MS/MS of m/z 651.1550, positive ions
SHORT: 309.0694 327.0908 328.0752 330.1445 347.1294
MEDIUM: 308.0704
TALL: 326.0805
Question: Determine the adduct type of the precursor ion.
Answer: [2M+H]+
Question: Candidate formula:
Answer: C13H15N3O5S
Question: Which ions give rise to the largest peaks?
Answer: 326.0805 C13H16N3O5S+
Question: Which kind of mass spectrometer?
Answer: Bruker timsTOF Pro 2
Question: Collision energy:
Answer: 20 eV
Question: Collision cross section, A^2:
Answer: 286.4
